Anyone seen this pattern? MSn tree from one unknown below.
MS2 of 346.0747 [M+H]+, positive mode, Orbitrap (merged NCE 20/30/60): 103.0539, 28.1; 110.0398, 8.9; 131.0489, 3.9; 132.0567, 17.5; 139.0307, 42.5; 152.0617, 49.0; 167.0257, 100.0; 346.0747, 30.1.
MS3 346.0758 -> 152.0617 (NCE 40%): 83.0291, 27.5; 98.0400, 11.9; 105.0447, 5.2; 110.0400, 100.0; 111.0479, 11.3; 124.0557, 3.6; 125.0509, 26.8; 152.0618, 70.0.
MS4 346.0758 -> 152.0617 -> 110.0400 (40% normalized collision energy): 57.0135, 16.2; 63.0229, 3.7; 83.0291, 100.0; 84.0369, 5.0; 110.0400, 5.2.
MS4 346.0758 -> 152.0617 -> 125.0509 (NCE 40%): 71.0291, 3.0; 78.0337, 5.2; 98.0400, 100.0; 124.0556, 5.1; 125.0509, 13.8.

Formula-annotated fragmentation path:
C17H14ClFN3O2+ -(C10H7ClO2)-> C7H7FN3+ -(CH2N2)-> C6H5FN+
C17H14ClFN3O2+ -(C10H7ClO2)-> C7H7FN3+ -(CHN)-> C6H6FN2+
Which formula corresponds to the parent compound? C17H13ClFN3O2
Annotated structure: O=C(Nc1n[nH]c2ccc(F)cc12)C1CCOc2ccc(Cl)cc21
